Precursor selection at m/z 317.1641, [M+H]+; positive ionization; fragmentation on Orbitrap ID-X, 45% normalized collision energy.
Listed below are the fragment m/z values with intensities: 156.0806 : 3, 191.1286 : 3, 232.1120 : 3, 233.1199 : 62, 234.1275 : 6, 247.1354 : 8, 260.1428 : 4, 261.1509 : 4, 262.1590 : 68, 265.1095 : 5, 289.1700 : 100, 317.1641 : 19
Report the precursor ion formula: C21H21N2O+. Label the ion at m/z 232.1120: C17H14N+. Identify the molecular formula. C21H20N2O. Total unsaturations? 13. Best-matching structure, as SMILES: Cc1ccc(-c2cc(C(=O)NC3CC3)c3ccccc3n2)c(C)c1.
